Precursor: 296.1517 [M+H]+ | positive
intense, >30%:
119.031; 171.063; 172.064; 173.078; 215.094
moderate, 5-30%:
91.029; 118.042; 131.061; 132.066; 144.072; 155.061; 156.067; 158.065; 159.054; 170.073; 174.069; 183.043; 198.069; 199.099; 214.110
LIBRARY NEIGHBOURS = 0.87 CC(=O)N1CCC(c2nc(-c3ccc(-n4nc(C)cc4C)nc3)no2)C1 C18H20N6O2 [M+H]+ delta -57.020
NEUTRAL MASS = 295.1433
FORMULA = C16H17N5O
SMILES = Cc1cc(C)n(-c2ccc(-c3noc(C4CCC4)n3)cn2)n1
INSTRUMENT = Bruker timsTOF Pro 2
COLLISION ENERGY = 60 eV
CCS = 175.4
